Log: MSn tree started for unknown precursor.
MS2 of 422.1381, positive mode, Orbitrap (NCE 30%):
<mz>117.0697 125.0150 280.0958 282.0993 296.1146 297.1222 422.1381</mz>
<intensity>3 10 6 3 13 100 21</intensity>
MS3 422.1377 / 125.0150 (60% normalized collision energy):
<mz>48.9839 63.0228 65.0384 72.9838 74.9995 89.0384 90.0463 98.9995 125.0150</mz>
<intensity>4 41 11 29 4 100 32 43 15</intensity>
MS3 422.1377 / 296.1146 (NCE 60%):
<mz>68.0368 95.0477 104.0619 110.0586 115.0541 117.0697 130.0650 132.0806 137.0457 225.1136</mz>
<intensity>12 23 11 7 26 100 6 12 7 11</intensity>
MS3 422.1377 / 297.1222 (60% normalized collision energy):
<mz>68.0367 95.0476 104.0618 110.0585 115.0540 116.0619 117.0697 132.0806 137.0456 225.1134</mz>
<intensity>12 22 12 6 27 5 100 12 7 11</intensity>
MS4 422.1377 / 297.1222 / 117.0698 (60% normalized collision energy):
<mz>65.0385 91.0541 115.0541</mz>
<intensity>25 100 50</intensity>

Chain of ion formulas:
C22H21ClN5O2+, minus C15H15N5O2 gives C7H6Cl+
C22H21ClN5O2+, minus C7H7Cl gives C15H14N5O2+
C22H21ClN5O2+, minus C7H6Cl gives C15H15N5O2+, minus C6H6N5O2 gives C9H9+
Adduct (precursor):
[M+H]+
What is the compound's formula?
C22H20ClN5O2
What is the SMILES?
Cn1c(=O)[nH]c(=O)c2c1nc(N1CCc3ccccc3C1)n2Cc1ccccc1Cl
